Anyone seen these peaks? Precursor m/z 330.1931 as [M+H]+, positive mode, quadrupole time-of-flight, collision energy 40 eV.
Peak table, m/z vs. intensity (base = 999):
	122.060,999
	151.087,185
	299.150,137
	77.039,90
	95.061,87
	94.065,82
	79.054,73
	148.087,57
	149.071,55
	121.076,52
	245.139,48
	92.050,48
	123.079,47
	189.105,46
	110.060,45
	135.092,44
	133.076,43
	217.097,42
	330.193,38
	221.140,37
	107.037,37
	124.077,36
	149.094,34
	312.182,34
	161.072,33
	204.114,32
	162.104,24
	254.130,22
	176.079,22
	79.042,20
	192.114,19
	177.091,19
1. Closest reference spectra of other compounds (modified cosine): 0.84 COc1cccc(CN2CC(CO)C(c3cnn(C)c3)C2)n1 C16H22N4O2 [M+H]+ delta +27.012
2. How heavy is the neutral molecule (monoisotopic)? 329.1852
3. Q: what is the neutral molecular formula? C17H23N5O2
4. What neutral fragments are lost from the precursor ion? CH5N (methylamine) to 299.150
5. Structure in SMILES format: n1cc(C2CN(Cc3cccc(OC)n3)CC2C(=O)NC)cn1C
